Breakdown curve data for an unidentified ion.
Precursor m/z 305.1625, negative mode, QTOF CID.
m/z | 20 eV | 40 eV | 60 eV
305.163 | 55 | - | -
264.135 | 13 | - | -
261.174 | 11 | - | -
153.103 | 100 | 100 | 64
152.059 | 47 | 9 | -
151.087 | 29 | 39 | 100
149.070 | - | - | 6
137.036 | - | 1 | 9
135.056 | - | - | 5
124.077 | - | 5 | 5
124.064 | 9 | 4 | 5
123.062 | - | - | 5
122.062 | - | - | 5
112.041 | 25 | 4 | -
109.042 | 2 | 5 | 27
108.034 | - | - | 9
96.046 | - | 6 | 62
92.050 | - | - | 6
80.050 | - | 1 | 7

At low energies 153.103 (C8H13N2O-) dominates the spectrum; 151.087 (C8H11N2O-) does so at high energies.
What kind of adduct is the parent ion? [M-H]-
Product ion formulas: 264.135 C13H18N3O3-, 261.174 C14H21N4O-, 153.103 C8H13N2O-, 152.059 C7H8N2O2-, 151.087 C8H11N2O-, 109.042 C5H5N2O-, 96.046 C5H6NO-
Which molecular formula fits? C15H22N4O3
What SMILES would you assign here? CCc1onc(C)c1NC(=O)N1CCCC2C(=O)N(C)CC21
